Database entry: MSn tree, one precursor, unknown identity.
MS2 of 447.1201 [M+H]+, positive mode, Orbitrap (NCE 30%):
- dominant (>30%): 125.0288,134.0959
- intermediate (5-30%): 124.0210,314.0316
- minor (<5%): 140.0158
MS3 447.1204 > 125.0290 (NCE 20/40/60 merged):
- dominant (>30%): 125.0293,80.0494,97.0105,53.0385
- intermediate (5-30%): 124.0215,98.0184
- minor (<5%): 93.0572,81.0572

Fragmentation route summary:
C22H24FN2O3S2+ -(C16H17FNO3S)-> C6H7NS+
Q: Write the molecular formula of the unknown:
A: C22H23FN2O3S2
Q: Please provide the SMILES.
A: COc1ccc(F)cc1S(=O)(=O)NCC(c1cccs1)N1CCc2ccccc2C1
